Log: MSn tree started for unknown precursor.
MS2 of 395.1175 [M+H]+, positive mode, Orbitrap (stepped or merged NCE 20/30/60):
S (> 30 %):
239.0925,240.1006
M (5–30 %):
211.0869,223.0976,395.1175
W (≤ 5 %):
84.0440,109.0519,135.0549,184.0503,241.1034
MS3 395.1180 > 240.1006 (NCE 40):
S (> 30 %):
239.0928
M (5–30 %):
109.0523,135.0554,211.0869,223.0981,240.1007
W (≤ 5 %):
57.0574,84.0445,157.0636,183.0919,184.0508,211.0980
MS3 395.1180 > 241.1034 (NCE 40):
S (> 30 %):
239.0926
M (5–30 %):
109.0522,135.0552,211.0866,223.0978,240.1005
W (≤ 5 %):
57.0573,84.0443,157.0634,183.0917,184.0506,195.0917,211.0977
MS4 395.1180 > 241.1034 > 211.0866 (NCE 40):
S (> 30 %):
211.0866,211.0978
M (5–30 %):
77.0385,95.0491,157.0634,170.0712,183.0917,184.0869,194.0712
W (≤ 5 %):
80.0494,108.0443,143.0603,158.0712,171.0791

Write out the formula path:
C20H19N4O3S+ -(C7H7O2S)-> C13H12N4O+
{"formula": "C20H18N4O3S", "smiles": "Cc1ccc(S(=O)(=O)c2c(Nc3ccccc3)[nH]n3c(=O)cc(C)nc23)cc1"}
